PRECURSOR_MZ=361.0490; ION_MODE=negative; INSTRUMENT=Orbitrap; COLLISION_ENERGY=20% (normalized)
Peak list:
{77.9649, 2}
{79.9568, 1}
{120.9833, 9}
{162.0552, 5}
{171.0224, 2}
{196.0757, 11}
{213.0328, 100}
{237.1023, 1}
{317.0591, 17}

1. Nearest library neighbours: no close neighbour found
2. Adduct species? [M-H]-
3. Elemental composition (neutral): C16H14N2O6S
4. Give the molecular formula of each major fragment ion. 317.0591 C15H13N2O4S-, 213.0328 C8H9N2O3S-, 196.0757 C13H10NO-
5. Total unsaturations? 11
6. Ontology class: Benzene and substituted derivatives / Anilides
7. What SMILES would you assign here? CC(=O)NS(=O)(=O)c1ccc(NC(=O)c2ccccc2C(=O)O)cc1
8. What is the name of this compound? Phthalylsulfacetamide
